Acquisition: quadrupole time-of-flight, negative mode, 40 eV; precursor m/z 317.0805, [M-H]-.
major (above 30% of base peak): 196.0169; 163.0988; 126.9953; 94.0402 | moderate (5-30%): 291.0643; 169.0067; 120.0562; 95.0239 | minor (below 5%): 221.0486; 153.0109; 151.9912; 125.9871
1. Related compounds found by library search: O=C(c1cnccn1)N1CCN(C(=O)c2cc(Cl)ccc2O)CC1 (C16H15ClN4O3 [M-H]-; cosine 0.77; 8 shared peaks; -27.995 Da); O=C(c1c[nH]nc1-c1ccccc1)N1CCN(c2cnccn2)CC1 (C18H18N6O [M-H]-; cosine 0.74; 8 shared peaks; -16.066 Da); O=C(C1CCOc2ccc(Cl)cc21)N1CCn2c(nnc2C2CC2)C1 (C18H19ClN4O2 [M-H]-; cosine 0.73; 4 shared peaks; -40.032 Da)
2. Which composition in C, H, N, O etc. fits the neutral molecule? C15H15ClN4O2
3. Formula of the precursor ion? C15H14ClN4O2-
4. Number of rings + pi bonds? 10
5. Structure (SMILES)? O=C(c1ccc(Cl)cc1O)N1CCN(c2cnccn2)CC1
